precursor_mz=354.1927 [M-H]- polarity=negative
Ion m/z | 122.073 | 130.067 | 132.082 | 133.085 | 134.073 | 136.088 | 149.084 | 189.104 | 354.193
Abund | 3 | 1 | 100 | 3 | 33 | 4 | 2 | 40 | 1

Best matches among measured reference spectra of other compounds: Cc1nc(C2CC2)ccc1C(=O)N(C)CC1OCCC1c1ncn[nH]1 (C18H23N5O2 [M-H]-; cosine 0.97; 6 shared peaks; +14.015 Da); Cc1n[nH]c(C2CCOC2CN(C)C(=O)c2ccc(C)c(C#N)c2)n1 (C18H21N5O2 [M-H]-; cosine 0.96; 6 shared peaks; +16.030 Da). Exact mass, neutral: 355.2008. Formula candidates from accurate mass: C19H33NOS2 (-1.1 ppm), C19H25N5O2 (-2.4 ppm), C11H27ClFN9O (-3.2 ppm); 31 CHNOPSFCl formulas within 10 ppm. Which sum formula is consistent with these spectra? C19H25N5O2. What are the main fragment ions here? 189.104 C11H13N2O-; 136.088 C7H10N3-; 134.073 C7H8N3-; 132.082 C9H10N-. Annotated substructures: amide; pyridine. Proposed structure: Cc1n[nH]c(C2CCOC2CN(C)C(=O)c2ccc(C3CC3)nc2C)n1. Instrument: Bruker timsTOF Pro 2. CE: 40 eV. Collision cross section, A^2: 187.8.
